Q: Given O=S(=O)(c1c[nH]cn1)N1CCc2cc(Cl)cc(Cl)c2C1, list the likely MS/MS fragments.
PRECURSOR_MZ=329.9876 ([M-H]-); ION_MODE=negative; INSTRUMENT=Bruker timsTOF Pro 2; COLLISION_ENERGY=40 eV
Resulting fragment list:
130.9925;0.91
83.0246;0.06
67.0304;1.00
Collision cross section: 168.3
